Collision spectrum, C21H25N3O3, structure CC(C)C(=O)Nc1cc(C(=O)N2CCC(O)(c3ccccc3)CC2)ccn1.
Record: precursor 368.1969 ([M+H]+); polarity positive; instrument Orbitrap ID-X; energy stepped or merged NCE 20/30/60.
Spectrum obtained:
43.054	81	C3H7+
71.049	54	C4H7O+
94.052	77	C5H6N2+
95.060	163	C5H7N2+
121.039	144	C6H5N2O+
123.055	44	C6H7N2O+
128.062	49	C10H8+
134.035	124	C6H4N3O+
135.092	69	C8H11N2+
143.085	78	C11H11+
150.066	999	C7H8N3O+
158.096	60	C11H12N+
163.087	53	C9H11N2O+
191.081	255	C10H11N2O2+
203.093	260
220.108	372	C11H14N3O2+
280.145	411	C17H18N3O+
332.175	144	C21H22N3O+
350.186	796	C21H24N3O2+
